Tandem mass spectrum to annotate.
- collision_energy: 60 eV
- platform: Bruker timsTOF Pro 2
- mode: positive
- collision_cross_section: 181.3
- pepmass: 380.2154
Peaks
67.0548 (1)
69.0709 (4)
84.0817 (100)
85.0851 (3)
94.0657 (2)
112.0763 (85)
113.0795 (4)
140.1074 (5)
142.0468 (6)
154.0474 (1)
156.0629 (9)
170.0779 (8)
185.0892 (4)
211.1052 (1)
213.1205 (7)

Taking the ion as [M+H]+, the neutral mass is 380.2154 - 1.0073 = 379.2081 Da.
formula_candidates=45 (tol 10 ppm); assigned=C20H27F2N3O2; error=+2.6 ppm; rdbe=8
Sub-formulas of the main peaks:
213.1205 C11H15F2N2+, loss of C9H13NO2
170.0779 C9H10F2N+, loss of C11H18N2O2
156.0629 C8H8F2N+, loss of C12H20N2O2
112.0763 C6H10NO+, loss of C14H18F2N2O
84.0817 C5H10N+, loss of C15H18F2N2O2; tetrahydropyridinium (piperidine type)
Here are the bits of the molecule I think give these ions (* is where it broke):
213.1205 *N1CCCN(c2ccc(F)c(F)c2)CC1
84.0817 *C1CCCN(*)C1
The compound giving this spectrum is 1-{3-[4-(3,4-difluorophenyl)-1,4-diazepane-1-carbonyl]piperidin-1-yl}propan-1-one, C20H27F2N3O2, SMILES CCC(=O)N1CCCC(C(=O)N2CCCN(c3ccc(F)c(F)c3)CC2)C1.
No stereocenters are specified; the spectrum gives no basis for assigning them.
